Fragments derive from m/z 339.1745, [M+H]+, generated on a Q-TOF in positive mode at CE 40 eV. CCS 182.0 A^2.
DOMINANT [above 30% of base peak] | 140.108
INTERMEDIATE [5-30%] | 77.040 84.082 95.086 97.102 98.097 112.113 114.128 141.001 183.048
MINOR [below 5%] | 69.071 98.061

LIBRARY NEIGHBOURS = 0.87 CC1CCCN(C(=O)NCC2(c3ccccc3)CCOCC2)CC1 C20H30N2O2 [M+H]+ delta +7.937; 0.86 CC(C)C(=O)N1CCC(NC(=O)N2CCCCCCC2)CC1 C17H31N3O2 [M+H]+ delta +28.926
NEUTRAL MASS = 338.1664
FORMULA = C17H26N2O3S
SMILES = CCC1CCCN(C(=O)NCCCS(=O)(=O)c2ccccc2)C1
